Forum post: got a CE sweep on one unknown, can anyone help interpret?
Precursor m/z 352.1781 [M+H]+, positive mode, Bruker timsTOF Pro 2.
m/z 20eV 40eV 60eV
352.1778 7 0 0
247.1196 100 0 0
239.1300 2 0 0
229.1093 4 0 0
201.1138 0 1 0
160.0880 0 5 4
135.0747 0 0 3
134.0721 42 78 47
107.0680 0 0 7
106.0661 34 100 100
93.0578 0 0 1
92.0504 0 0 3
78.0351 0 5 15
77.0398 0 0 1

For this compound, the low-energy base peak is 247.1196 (C12H15N4O2+) and the high-energy base peak is 106.0661 (C7H8N+).
What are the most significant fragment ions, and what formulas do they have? 247.1196 C12H15N4O2+; 134.0721 C7H8N3+; 106.0661 C7H8N+; 78.0351 C5H4N+. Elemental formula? C19H21N5O2. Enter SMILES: CC(=O)NC(C)C(=O)Nc1nc2ccccc2n1CCc1ccccn1.
